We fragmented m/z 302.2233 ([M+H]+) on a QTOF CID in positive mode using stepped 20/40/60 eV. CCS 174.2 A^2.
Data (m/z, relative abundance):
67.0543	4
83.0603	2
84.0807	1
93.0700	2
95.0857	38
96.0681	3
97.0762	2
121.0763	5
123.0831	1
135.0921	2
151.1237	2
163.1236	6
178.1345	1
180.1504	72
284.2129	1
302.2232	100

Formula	C18H27N3O
Smiles	Cn1ccnc1CC1CCCN(C(=O)C2CC3CCC2C3)C1
